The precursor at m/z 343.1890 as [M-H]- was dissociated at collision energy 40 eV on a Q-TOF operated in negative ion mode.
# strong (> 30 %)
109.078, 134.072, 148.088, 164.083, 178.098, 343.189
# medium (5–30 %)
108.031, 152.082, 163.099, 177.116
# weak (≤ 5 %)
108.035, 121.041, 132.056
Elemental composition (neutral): C17H24N6O2
Top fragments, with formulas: 178.098 C9H12N3O-; 177.116 C9H13N4-; 164.083 C8H10N3O-; 163.099 C8H11N4-; 152.082 C7H10N3O-; 148.088 C8H10N3-; 134.072 C7H8N3-; 109.078 C6H9N2-
Which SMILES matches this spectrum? CCCc1[nH]ncc1C(=O)N1CCOC(c2ccnc(N(C)C)n2)C1
What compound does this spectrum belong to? N,N-dimethyl-4-[4-(5-propyl-1H-pyrazole-4-carbonyl)morpholin-2-yl]pyrimidin-2-amine
